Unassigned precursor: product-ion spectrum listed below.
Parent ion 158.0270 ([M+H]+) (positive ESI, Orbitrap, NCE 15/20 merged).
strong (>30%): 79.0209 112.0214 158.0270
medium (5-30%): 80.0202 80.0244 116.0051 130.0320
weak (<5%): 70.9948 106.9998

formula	C6H7NO2S
groups	carboxylic acid, thiazole
smiles	Cc1nc(CC(=O)O)cs1
